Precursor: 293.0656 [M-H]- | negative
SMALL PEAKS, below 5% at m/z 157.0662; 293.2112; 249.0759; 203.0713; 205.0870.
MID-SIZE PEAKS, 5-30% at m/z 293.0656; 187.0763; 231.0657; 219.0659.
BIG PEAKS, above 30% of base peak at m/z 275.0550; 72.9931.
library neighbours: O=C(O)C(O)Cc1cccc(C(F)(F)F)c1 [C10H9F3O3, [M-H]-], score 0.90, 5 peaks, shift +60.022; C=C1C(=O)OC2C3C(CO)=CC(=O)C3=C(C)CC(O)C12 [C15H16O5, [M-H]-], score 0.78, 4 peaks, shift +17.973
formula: C14H14O7
class: Phenylpropanoids and polyketides / Isocoumarins and derivatives
smiles: COc1cc(OC)c2c(=O)oc(CC(O)C(=O)O)cc2c1
name: 3-(6,8-Dimethoxy-1-oxoisochromen-3-yl)-2-hydroxypropanoic acid
instrument: Orbitrap ID-X
collision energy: NCE 15%
